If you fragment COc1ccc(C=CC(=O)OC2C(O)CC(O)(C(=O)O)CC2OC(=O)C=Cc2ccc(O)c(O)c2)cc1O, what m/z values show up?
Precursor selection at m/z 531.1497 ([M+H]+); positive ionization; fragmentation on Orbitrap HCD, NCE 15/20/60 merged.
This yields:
M/Z | rel_int
89.0383 | 8
117.0333 | 23
135.0439 | 8
145.0283 | 50
149.0596 | 8
163.0389 | 21
177.0546 | 100
513.1395 | 5
